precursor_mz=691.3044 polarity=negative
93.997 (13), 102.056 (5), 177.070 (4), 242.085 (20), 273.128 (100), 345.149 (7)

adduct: [2M-H]-
formula: C15H26N2O5S
fragments: 345.149 C15H25N2O5S-; 273.128 C12H21N2O3S-; 242.085 C11H16NO3S-; 102.056 C4H8NO2-; 93.997 CH4NO2S-
groups: carboxylic acid; amide; sulfonamide; piperidine
smiles: C1CCN(C(=O)C2CCCC2)CC1S(=O)(=O)N(C)CCC(=O)O
name: 3-(N-methyl-1-cyclopentanecarbonylpiperidine-3-sulfonamido)propanoic acid
instrument: Bruker timsTOF Pro 2
collision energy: 60 eV
ccs: 249.0
